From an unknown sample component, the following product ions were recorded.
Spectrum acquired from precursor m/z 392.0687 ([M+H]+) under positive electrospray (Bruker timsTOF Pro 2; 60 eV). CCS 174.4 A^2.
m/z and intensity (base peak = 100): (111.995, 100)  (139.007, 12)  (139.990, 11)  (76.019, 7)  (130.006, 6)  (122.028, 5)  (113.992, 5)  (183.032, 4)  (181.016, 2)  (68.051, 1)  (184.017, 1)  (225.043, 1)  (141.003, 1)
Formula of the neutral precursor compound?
C14H18ClN3O6S
Q: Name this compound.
2-(N-{[4-(5-chloropyridine-2-carbonyl)morpholin-2-yl]methyl}methanesulfonamido)acetic acid
SMILES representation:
CS(=O)(=O)N(CC(=O)O)CC1CN(C(=O)c2ccc(Cl)cn2)CCO1
